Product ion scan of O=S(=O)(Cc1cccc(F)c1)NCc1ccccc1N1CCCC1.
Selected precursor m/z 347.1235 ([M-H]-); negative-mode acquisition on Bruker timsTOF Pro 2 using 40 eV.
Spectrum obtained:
strong (>30%): 109.0467 [C7H6F-]
medium (5-30%): 63.9620 [O2S-] 173.0092 [C7H6FO2S-]
weak (<5%): 89.0392 [C7H5-] 171.9992 203.0690
